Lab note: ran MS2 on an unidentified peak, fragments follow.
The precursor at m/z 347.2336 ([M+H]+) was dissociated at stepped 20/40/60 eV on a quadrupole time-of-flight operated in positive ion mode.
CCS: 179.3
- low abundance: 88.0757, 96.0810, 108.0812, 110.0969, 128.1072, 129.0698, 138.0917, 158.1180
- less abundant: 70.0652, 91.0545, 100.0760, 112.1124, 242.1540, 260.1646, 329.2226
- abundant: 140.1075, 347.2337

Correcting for [M+H]+, the parent compound comes out at 347.2336 - 1.0073 = 346.2263 Da.
With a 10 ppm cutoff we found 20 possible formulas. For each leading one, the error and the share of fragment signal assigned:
C20H30N2O3 +2.0 ppm, 100%
C14H31N6O2P +4.9 ppm, 99%
C13H27FN8O2 +6.4 ppm, 99%
Assigned: C20H30N2O3; ppm error +2.0; rings + double bonds 7.
Peak-by-peak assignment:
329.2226 C20H29N2O2+, loss of water (H2O)
260.1646 C16H22NO2+, loss of morpholine (C4H9NO)
242.1540 C16H20NO+, loss of C4H11NO2
140.1075 C8H14NO+, loss of C12H17NO2
128.1072 C7H14NO+, loss of C13H17NO2
112.1124 C7H14N+, loss of C13H17NO3
100.0760 C5H10NO+, loss of C15H21NO2; methylene-morpholinium
91.0545 C7H7+, loss of C13H24N2O3; benzyl/tropylium
70.0652 C4H8N+, loss of C16H23NO3
Each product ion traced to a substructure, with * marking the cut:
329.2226 *C(C)(CNC(=O)CC1CC(c2ccccc2)C1)CN1CCOCC1
260.1646 *CC(C)(O)CNC(=O)CC1CC(c2ccccc2)C1
242.1540 *CC(*)(C)CNC(=O)CC1CC(c2ccccc2)C1
140.1075 *CC(*)(C)CN1CCOCC1
Verdict: C1COCCN1CC(C)(O)CNC(=O)CC1CC(c2ccccc2)C1 (formula C20H30N2O3).
